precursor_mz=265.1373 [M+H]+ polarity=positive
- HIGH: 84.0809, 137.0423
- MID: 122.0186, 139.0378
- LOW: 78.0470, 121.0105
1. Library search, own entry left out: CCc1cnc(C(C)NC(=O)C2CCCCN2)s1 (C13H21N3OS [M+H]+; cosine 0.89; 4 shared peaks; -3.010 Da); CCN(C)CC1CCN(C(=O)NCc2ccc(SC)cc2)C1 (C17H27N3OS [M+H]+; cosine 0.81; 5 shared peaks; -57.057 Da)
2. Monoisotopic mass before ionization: 264.1296
3. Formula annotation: C14H20N2OS
4. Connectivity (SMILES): CSc1ccc(CNC(=O)C2CCCCN2)cc1
5. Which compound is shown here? (2S)-N-{[4-(methylsulfanyl)phenyl]methyl}piperidine-2-carboxamide
6. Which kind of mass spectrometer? Bruker timsTOF Pro 2
7. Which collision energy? 40 eV
8. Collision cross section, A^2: 172.6
